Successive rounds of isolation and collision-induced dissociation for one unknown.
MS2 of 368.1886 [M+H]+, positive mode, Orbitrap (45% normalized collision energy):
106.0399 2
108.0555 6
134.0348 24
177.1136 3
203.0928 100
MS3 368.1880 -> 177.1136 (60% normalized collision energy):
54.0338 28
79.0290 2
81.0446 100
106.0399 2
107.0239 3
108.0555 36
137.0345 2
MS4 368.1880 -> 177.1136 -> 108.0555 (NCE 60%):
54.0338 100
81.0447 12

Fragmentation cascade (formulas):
C20H23FN5O+ -(C11H10FNO)-> C9H13N4+
- Molecular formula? C20H22FN5O
- Deduced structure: CC(C)c1nnc2ccc(NC(=O)NC3CC(c4cccc(F)c4)C3)cn12
